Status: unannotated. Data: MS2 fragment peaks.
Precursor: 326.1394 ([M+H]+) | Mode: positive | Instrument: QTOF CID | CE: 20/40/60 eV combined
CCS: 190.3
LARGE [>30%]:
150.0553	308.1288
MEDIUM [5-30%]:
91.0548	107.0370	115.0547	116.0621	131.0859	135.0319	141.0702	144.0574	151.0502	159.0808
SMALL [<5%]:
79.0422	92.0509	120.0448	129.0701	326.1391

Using [M+H]+, the arithmetic 326.1394 - 1.0073 gives 325.1321 Da for M.
The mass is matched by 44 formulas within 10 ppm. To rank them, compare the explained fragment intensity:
C12H19N7O2S +0.1 ppm, 95%
C19H19NO4 +2.2 ppm, 95%
C14H20ClN5O2 +4.8 ppm, 95%
C12H16FN7O3 +6.9 ppm, 71%
C14H17F2N5O2 -8.9 ppm, 71%
Tied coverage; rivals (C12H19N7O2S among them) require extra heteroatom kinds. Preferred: C19H19NO4, +2.2 ppm, RDBE 11.
Key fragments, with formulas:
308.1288 C19H18NO3+, loss of water (H2O)
159.0808 C11H11O+, loss of C8H9NO3
150.0553 C8H8NO2+, loss of C11H12O2
144.0574 C10H8O+, loss of C9H12NO3
141.0702 C11H9+, loss of C8H11NO4
131.0859 C10H11+, loss of C9H9NO4
115.0547 C9H7+, loss of C10H13NO4
Fragmentation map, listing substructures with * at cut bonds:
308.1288 *C(=O)c1ccc(NC(=O)C2CC2c2cccc(C)c2)cc1OC
159.0808 *C(=O)C1CC1c1cccc(C)c1
144.0574 *C(=O)C1CC1c1cccc(*)c1
131.0859 *C1CC1c1cccc(C)c1
Everything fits rac-2-methoxy-4-[(1R,2R)-2-(3-methylphenyl)cyclopropaneamido]benzoic acid, C19H19NO4, SMILES COc1cc(NC(=O)C2CC2c2cccc(C)c2)ccc1C(=O)O.
